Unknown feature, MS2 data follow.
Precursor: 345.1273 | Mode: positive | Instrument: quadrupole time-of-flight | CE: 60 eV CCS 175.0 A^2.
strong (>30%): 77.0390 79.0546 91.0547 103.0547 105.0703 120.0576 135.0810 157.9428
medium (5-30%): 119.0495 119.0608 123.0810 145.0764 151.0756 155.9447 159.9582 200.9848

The [M+H]+ assignment implies a neutral mass of 345.1273 - 1.0073 = 344.1200 Da.
Accurate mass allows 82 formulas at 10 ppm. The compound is C18H20N2O3S (+1.6 ppm, 10 rings plus double bonds).
Main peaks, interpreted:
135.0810 C9H11O+, loss of C9H10N2O2S
123.0810 C8H11O+, loss of C10H10N2O2S
120.0576 C8H8O+, loss of C10H13N2O2S
119.0608 C7H7N2+, loss of C11H14O3S
105.0703 C8H9+, loss of C10H12N2O3S
103.0547 C8H7+, loss of C10H14N2O3S
91.0547 C7H7+, loss of C11H14N2O3S
79.0546 C6H7+, loss of C12H14N2O3S
77.0390 C6H5+, loss of C12H16N2O3S; phenyl
Explained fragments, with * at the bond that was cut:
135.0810 *c1cc(C)c(OC)cc1C
105.0703 *c1cc(C)c(*)cc1C
103.0547 *c1cc(C)c(*)cc1C
79.0546 *c1ccccc1
Hit: 1-(4-methoxy-2,5-dimethylbenzenesulfonyl)-2-phenyl-4,5-dihydro-1H-imidazole, C18H20N2O3S, c1ccccc1C1=NCCN1S(=O)(=O)c1cc(C)c(OC)cc1C
